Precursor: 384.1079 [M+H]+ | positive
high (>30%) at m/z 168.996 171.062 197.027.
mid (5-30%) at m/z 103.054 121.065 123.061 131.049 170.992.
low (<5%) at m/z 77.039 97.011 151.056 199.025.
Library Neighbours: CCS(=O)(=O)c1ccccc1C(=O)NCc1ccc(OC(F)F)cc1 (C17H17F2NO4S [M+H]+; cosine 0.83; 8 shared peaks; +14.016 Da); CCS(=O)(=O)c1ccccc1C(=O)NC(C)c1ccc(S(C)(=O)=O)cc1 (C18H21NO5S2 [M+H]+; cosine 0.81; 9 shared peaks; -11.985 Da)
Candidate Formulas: C18H19F2NO4S (+0.9 ppm), C11H25ClF2N3O3PS (-1.2 ppm), C13H23ClFN5OS2 (-2.7 ppm), C8H18ClF4N9S (-6.3 ppm), C17H21NO7S (-8.5 ppm); 135 CHNOPSFCl formulas within 10 ppm
Formula: C18H19F2NO4S
Rdbe: 9
Smiles: CCS(=O)(=O)c1ccccc1C(=O)NC(C)c1cccc(OC(F)F)c1
Instrument: Bruker timsTOF Pro 2
Collision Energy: 40 eV
Ccs: 182.4
